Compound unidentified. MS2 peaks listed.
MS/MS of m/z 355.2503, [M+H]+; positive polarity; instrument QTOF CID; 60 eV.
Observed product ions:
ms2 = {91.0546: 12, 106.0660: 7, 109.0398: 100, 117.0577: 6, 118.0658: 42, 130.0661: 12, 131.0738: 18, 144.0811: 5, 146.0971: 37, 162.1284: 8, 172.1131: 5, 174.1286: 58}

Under [M+H]+, neutral M equals 355.2503 - 1.0073 = 354.2430 Da.
Within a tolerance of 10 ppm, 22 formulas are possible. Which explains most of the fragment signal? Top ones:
C18H31FN4O2 -0.2 ppm, 93%
C19H35N2O2P -1.7 ppm, 93%
C21H30N4O +3.0 ppm, 100%
Fragment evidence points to C21H30N4O; deviation +3.0 ppm, 9 rings plus double bonds.
Breaking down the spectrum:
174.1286 C12H16N+, loss of C9H15N3O
146.0971 C10H12N+, loss of C11H19N3O
131.0738 C9H9N+, loss of C12H22N3O
130.0661 C9H8N+, loss of C12H23N3O
118.0658 C8H8N+, loss of C13H23N3O
109.0398 C5H5N2O+, loss of C16H26N2
91.0546 C7H7+, loss of C14H24N4O; benzyl/tropylium
Q: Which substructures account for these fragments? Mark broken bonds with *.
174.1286 *Cc1ccccc1N1CCCCC1
109.0398 *C(=O)c1cnn(*)c1C
91.0546 *Cc1ccccc1*
Formula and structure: C21H30N4O; Cc1c(C(=O)NCc2ccccc2N2CCCCC2)cnn1C(C)(C)C
